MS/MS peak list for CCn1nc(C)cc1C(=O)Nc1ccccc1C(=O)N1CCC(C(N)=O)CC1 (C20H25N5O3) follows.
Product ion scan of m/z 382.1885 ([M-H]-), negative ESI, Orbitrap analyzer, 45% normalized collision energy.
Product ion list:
- 41.9981, 21% [CNO-]
- 68.0500, 9% [C4H6N-]
- 81.0452, 95% [C4H5N2-]
- 127.0872, 19% [C6H11N2O-]
- 161.0350, 65% [C8H5N2O2-]
- 211.0869, 12% [C13H11N2O-]
- 228.1128, 6% [C13H14N3O-]
- 229.0974, 100% [C13H13N2O2-]
- 253.1091, 8% [C14H13N4O-]
- 272.1029, 5% [C14H14N3O3-]
- 339.1817, 12% [C19H23N4O2-]
